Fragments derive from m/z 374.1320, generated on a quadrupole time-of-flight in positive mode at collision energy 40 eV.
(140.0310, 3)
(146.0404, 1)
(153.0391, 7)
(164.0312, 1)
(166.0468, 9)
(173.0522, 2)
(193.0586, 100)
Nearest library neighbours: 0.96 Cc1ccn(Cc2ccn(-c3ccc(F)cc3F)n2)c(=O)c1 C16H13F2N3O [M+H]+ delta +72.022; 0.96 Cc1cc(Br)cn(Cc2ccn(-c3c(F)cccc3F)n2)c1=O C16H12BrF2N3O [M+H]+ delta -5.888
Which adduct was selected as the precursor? [M+H]+
Candidate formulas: C12H17F2N9OS (+0.6 ppm), C11H24N3O9P (-0.8 ppm), C19H17F2N3O3 (+2.5 ppm), C12H20N7O5P (-4.4 ppm), C14H17F6N3O2 (+6.0 ppm); 101 CHNOPSFCl formulas within 10 ppm
What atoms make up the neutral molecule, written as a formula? C19H17F2N3O3
Exercise: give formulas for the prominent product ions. 193.0586 C10H7F2N2+
Which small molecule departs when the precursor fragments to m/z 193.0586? C9H11NO3
Enter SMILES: CNC(=O)COc1cccc(OCc2ccn(-c3ccc(F)cc3F)n2)c1
